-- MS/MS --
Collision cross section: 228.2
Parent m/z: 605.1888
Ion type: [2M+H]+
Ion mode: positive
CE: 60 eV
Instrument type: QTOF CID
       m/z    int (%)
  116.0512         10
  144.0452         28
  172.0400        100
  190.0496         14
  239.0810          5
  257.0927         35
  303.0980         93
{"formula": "C15H14N2O5", "fragments": "303.0980 C15H15N2O5+; 257.0927 C14H13N2O3+; 172.0400 C10H6NO2+", "groups": "carboxylic acid; amide; benzene ring; pyridine; morpholine", "smiles": "O=C(O)C1CN(C(=O)c2cc(O)nc3ccccc23)CCO1", "name": "4-(2-hydroxyquinoline-4-carbonyl)morpholine-2-carboxylic acid"}
